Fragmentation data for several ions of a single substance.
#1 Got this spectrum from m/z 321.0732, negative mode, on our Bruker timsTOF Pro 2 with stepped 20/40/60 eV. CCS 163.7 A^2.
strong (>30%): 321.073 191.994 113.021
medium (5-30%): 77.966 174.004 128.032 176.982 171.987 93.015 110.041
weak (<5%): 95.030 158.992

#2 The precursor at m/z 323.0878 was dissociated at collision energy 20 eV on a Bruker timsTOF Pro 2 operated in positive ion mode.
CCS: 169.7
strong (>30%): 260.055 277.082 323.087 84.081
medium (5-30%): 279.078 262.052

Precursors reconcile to 322.0805 from 321.0732 as [M-H]-; 322.0805 from 323.0878 as [M+H]+.
{"formula": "C12H16F2N2O4S", "fragments": "from the [M+H]+ precursor, 277.082 C11H15F2N2O2S+, 262.052 C10H13FNO4S+, 260.055 C11H12F2NO2S+, 84.081 C5H10N+", "smiles": "c1ccc(F)c(F)c1S(=O)(=O)NC(CCCCN)C(=O)O", "name": "(2S)-6-amino-2-(2,3-difluorobenzenesulfonamido)hexanoic acid"}
